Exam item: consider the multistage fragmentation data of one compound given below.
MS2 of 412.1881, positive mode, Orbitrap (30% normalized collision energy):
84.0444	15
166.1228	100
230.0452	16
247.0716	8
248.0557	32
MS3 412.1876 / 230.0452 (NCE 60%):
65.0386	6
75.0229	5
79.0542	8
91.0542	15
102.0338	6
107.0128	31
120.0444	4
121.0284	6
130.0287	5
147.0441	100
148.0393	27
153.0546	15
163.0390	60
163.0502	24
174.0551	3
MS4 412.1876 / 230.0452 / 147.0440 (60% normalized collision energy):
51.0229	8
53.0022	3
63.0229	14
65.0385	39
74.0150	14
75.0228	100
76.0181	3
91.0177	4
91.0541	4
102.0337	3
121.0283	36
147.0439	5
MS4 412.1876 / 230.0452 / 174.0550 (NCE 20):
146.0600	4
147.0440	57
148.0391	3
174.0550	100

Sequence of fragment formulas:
C22H26N3O5+, minus C10H18N2O gives C12H8NO4+, minus C2O2 gives C10H8NO2+
Adduct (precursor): [M+H]+. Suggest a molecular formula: C22H25N3O5. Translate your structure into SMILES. O=C(NC1CC(=O)N(C2CCCCC2)C1)c1ncoc1-c1ccc2c(c1)OCCO2.
